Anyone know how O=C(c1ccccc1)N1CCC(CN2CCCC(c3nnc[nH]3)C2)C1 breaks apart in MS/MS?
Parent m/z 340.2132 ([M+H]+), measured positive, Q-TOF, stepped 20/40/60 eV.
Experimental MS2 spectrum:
large at m/z 105.0339 [C7H5O+] 340.2147 [C19H26N5O+].
medium at m/z 77.0391 [C6H5+] 122.0716 [C6H8N3+] 165.1139 [C8H13N4+].
small at m/z 96.0562 [C4H6N3+].
CCS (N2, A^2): 180.3
